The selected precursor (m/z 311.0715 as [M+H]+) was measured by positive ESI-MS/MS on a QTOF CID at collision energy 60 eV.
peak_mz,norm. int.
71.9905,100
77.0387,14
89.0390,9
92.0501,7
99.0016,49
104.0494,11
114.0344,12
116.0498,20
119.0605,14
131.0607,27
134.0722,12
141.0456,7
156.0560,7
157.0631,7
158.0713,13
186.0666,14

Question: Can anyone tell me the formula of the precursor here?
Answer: C14H11N6OS+
Question: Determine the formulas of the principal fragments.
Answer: 99.0016 C3H3N2S+; 77.0387 C6H5+
Question: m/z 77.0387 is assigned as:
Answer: C6H5+
Question: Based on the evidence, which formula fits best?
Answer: C14H10N6OS
Question: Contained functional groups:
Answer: benzene ring; pyrazole; pyrimidine
Question: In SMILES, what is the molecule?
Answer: O=c1c2cnn(-c3ccccc3)c2ncn1Cc1cnsn1
